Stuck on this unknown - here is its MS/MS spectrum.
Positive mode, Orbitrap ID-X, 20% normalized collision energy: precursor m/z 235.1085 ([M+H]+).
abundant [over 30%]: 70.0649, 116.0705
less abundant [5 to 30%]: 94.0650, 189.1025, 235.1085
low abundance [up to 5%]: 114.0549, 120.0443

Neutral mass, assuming [M+H]+: 235.1085 - 1.0073 = 234.1012 Da.
The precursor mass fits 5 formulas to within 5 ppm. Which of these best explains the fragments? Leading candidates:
C9H15FN2O4 -1.5 ppm, 96%
C12H14N2O3 +3.3 ppm, 100%
C10H19O4P -3.7 ppm, 0%
C10H16F2N2S +4.3 ppm, 50%
C11H19ClO3 -4.5 ppm, 0%
Selected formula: C12H14N2O3 (error +3.3 ppm, RDBE 7).
Candidate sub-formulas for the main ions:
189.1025 C11H13N2O+, loss of formic acid (or H2O + CO) (CH2O2)
116.0705 C5H10NO2+, loss of C7H5NO
94.0650 C6H8N+, loss of C6H7NO3
70.0649 C4H8N+, loss of C8H7NO3; pyrrolinium (proline/pyrrolidine immonium)
Substructure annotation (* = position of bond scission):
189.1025 *C1CCCN1C(=O)Nc1ccccc1
116.0705 *N1CCCC1C(=O)O
94.0650 *Nc1ccccc1
70.0649 *C1CCCN1*
We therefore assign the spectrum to O=C(O)C1CCCN1C(=O)Nc1ccccc1, a compound of formula C12H14N2O3.
Because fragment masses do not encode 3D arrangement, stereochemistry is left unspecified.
